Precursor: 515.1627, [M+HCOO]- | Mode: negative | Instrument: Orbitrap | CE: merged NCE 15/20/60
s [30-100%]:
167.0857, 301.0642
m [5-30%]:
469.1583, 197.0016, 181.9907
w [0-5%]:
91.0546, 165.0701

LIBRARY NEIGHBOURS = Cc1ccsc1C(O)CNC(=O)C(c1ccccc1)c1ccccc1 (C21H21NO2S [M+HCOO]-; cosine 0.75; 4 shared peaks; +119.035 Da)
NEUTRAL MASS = 470.1664
FORMULA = C28H26N2O3S
PRECURSOR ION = C29H27N2O5S-
FRAGMENTS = 469.1583 C28H25N2O3S-, 301.0642 C15H13N2O3S-, 197.0016 C7H5N2O3S-, 181.9907 C7H4NO3S-, 91.0546 C7H7-
SMILES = c1ccc(CCNS(=O)(=O)c2ccc(NC(=O)C(c3ccccc3)c3ccccc3)cc2)cc1
